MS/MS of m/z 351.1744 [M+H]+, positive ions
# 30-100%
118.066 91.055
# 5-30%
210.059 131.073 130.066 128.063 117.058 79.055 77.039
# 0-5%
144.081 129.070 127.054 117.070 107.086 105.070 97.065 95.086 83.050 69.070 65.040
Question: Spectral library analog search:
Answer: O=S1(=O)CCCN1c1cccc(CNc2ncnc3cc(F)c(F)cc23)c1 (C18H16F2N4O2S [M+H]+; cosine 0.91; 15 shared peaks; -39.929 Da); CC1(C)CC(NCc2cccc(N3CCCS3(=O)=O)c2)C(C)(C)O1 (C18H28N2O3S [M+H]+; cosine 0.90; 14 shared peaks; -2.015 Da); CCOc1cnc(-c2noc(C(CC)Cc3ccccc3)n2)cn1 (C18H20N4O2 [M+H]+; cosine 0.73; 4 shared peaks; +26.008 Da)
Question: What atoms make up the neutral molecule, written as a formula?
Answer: C18H26N2O3S
Question: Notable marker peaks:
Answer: 91.055 = benzyl/tropylium, 77.039 = phenyl
Question: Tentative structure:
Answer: CC1(C)C(NCc2cccc(N3CCCS3(=O)=O)c2)C2CCOC21
Question: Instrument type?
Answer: Bruker timsTOF Pro 2
Question: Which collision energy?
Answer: 60 eV
Question: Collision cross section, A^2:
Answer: 181.9
